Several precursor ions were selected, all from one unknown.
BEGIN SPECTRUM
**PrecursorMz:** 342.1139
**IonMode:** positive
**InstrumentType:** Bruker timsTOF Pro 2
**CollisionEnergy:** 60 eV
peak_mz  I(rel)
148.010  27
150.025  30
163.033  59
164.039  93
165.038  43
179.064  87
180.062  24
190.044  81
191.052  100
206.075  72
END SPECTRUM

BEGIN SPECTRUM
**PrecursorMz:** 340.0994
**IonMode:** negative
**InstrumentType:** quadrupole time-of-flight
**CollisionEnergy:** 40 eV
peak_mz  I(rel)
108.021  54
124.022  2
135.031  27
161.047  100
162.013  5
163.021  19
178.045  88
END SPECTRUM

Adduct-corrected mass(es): 341.1066 from 342.1139 as [M+H]+, 341.1067 from 340.0994 as [M-H]-.
- Proposed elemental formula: C15H15N7OS
- Fragment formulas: from the [M-H]- precursor, 178.045 C8H8N3S-; 162.013 C7H4N3S-; 161.047 C7H5N4O-; 135.031 C5H3N4O-
- Give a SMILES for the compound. O=c1[nH]ccn2c(C(C)Nc3ncnc4sc(CC)cc34)nnc12
- Any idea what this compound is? 3-[1-({6-ethylthieno[2,3-d]pyrimidin-4-yl}amino)ethyl]-7H,8H-[1,2,4]triazolo[4,3-a]pyrazin-8-one
